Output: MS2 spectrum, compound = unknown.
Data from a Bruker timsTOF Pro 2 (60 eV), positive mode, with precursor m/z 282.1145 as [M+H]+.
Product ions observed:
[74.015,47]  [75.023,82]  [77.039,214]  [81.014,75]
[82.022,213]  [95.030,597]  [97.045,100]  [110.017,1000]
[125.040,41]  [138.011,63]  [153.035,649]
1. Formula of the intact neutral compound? C14H16FNO4
2. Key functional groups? carboxylic acid; amide; methoxy; benzene ring; aryl fluoride
3. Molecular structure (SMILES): COc1ccc(C(=O)N(CC(=O)O)CC2CC2)c(F)c1
